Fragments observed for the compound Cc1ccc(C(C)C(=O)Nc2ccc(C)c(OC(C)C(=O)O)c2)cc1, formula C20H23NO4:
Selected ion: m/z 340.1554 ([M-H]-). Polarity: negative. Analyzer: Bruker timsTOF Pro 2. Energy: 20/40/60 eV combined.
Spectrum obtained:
```
340.1548 6%
268.1342 100%
148.0403 7%
122.0615 36%
```
Collision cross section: 199.6
